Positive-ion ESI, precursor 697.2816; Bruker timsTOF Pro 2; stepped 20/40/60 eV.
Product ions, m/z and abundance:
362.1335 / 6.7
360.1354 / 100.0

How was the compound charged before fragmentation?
[2M+Na]+
Uncharged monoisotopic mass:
337.1460
Formula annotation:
C16H23N3O3S
Precursor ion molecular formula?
C32H46N6NaO6S2+
